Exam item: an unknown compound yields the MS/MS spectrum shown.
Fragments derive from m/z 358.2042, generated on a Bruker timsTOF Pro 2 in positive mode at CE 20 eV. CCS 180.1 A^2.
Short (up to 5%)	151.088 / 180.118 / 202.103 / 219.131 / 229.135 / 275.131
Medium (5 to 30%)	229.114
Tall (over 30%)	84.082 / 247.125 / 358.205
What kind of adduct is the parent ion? [M+H]+. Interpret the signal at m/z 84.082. C5H10N+. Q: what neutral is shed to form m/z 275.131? C5H9N. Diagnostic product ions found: 84.082 = tetrahydropyridinium (piperidine type). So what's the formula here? C19H24FN5O. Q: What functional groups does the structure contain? amide, secondary amine, benzene ring, piperidine, pyrrolidine, aryl fluoride. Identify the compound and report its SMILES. c1(C(=O)N2CCC(C)C2c2cccc(F)c2)cn(C2CCCNC2)nn1.
